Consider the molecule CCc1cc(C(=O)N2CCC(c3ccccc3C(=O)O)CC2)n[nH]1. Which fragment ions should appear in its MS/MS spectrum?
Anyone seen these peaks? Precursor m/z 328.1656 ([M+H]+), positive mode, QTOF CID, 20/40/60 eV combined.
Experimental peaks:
m/z: 108.032 | intensity: 27
m/z: 117.070 | intensity: 48
m/z: 123.056 | intensity: 1000
m/z: 128.062 | intensity: 30
m/z: 143.086 | intensity: 86
m/z: 188.107 | intensity: 131
m/z: 206.118 | intensity: 85
m/z: 328.166 | intensity: 540
CCS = 181.4
